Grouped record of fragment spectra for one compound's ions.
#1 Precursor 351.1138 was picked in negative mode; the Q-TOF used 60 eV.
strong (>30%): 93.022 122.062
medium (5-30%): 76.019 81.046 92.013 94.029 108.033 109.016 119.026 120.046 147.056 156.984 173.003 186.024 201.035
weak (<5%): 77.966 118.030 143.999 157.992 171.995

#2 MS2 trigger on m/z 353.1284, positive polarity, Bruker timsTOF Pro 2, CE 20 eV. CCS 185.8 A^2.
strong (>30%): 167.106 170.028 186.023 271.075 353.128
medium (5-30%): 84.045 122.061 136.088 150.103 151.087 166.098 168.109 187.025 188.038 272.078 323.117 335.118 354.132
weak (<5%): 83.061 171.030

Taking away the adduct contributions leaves 352.1211 from 351.1138 as [M-H]-, 352.1211 from 353.1284 as [M+H]+.
From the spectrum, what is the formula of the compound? C15H20N4O4S. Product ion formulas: from the [M+H]+ precursor, 323.117 C14H19N4O3S+; 271.075 C11H15N2O4S+; 186.023 C7H8NO3S+; 170.028 C7H8NO2S+; 150.103 C8H12N3+. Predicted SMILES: CCOc1ccc(S(=O)(=O)NC2CCOC2c2cnn(C)c2)cn1.
